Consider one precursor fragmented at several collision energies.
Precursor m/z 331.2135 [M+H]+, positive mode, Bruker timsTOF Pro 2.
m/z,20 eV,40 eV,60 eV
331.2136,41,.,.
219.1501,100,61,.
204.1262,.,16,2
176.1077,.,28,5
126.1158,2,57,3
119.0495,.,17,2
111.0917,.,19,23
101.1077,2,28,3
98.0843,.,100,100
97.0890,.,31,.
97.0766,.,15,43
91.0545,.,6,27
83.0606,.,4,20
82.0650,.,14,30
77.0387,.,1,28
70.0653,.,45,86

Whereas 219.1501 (C13H19N2O+) is the most intense fragment under gentle conditions, 98.0843 (C5H10N2+) prevails under harsh ones.
Q: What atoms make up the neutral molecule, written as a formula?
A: C18H26N4O2
Q: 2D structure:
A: CC(C)c1nnc(CN2CCN(CCOc3ccccc3)CC2)o1
